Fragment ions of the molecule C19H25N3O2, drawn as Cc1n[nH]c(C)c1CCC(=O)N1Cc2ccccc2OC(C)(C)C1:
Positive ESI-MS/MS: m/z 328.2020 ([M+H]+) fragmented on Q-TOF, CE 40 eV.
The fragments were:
         mz  height (%)  assignment
-----------------------------------
     72.082           5     C4H10N+
     97.077           4     C5H9N2+
    107.050          17      C7H7O+
    109.077         100     C6H9N2+
    151.087          41   C8H11N2O+
    222.160           8  C12H20N3O+
